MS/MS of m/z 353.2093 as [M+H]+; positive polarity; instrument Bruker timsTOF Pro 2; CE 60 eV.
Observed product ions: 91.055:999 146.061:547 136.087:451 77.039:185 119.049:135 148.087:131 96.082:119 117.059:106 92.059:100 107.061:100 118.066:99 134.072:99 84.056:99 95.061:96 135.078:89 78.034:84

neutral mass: 352.2012
precursor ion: C19H25N6O+
fragments: 146.061 C9H8NO+, 136.087 C7H10N3+, 91.055 C7H7+
diagnostic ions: 91.055 = benzyl/tropylium; 77.039 = phenyl
formula: C19H24N6O
rdbe: 11
groups: methoxy, tertiary amine, nitrile, benzene ring, pyrrolidine
smiles: COc1ccc(CN2CC3(CN(C)CC3c3nnc(C)[nH]3)C2)cc1C#N
